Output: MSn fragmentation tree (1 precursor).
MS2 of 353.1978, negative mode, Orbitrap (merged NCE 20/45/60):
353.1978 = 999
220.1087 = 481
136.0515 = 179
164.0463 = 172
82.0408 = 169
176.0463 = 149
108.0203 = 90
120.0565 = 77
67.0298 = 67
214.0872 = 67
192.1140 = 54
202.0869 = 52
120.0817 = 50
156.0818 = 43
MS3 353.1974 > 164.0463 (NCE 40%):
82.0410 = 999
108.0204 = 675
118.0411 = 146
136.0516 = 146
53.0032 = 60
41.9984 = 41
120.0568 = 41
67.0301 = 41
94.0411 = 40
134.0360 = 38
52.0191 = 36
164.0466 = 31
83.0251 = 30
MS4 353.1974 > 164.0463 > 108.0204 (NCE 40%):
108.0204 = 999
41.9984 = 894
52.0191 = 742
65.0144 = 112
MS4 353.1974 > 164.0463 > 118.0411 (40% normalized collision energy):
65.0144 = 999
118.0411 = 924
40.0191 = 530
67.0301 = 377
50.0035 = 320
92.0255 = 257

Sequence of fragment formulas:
C20H25N4O2- -(C13H19N)-> C7H6N3O2- -(C3H4O)-> C4H2N3O-
C20H25N4O2- -(C13H19N)-> C7H6N3O2- -(CH2O2)-> C6H4N3-
{"adduct": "[M-H]-", "formula": "C20H26N4O2", "smiles": "Cc1cccc(N2CC(C(=O)Nc3ccnn3C(C)(C)C)CC2=O)c1C"}
